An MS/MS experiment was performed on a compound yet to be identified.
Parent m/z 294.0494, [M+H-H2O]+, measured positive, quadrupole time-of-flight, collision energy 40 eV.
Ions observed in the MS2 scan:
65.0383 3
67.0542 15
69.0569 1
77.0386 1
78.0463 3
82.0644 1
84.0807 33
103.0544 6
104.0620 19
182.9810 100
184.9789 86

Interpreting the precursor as [M+H-H2O]+ gives M = 294.0494 + 17.0033, i.e. 311.0527 Da.
The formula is C14H18BrNO2 (+1.9 ppm, RDBE 6).
Diagnostic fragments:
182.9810 C8H8Br+, loss of C6H9NO
104.0620 C8H8+, loss of C6H9BrNO
103.0544 C8H7+, loss of C6H10BrNO
84.0807 C5H10N+, loss of C9H7BrO
67.0542 C5H7+, loss of C9H10BrNO
65.0383 C5H5+, loss of C9H12BrNO
Annotated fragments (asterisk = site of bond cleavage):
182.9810 *Cc1ccc(Br)cc1C
104.0620 *Cc1ccc(*)cc1C
103.0544 *Cc1ccc(*)cc1C
84.0807 *NCC(*)C1CC1
Structure: Cc1cc(Br)ccc1CC(=O)NCC(O)C1CC1 (C14H18BrNO2).
